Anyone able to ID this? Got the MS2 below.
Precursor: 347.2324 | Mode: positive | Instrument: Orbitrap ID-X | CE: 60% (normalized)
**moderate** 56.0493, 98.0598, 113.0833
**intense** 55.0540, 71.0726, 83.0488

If [M+H]+ is correct, the neutral compound is 347.2324 - 1.0073 = 346.2251 Da.
Candidates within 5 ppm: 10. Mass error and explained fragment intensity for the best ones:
C15H31ClN6O +1.0 ppm, 100%
C14H31N6O2P +1.5 ppm, 100%
C20H30N2O3 -1.5 ppm, 100%
C13H27FN8O2 +3.0 ppm, 100%
C13H30N8OS -3.5 ppm, 100%
Fragment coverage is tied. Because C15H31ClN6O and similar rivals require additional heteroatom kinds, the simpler C20H30N2O3 is chosen (-1.5 ppm; RDBE 7).
Formulas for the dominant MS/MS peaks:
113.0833 C6H11NO+, loss of C14H20NO2
98.0598 C5H8NO+, loss of C15H23NO2
83.0488 C5H7O+, loss of C15H24N2O2
71.0726 C4H9N+, loss of C16H22NO3
56.0493 C3H6N+, loss of C17H25NO3
55.0540 C4H7+, loss of C16H24N2O3
Assigned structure CCN1CCN(C(=O)COc2cccc(C(C)C)c2)CC12CCOC2; molecular formula C20H30N2O3.
